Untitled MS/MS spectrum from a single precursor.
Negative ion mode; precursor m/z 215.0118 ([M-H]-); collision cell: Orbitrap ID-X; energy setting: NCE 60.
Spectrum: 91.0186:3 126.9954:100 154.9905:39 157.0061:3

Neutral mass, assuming [M-H]-: 215.0118 + 1.0073 = 216.0191 Da.
Mass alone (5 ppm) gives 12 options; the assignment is C9H9ClO4, error +0.6 ppm, RDBE 5.
How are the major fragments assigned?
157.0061 C7H6ClO2-, loss of C2H2O2
154.9905 C7H4ClO2-, loss of acetic acid (C2H4O2)
126.9954 C6H4ClO-, loss of C3H4O3
91.0186 C6H3O-, loss of C3H5ClO3
Product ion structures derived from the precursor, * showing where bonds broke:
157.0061 *Oc1ccc(Cl)cc1CO
154.9905 *Oc1ccc(Cl)cc1CO
126.9954 *Oc1ccc(Cl)cc1*
Chemotaxonomic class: Phenoxyacetic acid derivatives
Here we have Cloxyfonac, C9H9ClO4, whose SMILES is O=C(O)COc1ccc(Cl)cc1CO.
